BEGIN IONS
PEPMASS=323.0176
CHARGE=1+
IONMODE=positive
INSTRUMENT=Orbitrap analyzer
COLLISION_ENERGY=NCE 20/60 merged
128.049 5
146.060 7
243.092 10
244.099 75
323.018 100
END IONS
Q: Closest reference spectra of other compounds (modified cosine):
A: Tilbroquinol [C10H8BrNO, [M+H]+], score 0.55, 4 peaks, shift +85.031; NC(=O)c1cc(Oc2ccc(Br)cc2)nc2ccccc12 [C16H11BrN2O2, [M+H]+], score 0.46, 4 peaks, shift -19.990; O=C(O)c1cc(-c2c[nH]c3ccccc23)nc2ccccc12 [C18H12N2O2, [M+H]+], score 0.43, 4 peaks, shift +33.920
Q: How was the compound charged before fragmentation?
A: [M+H]+
Q: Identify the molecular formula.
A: C17H11BrN2
Q: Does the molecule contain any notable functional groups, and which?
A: benzene ring; pyridine; imidazole; aryl bromide
Q: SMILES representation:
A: Brc1ccc(-c2cn3c(ccc4ccccc43)n2)cc1
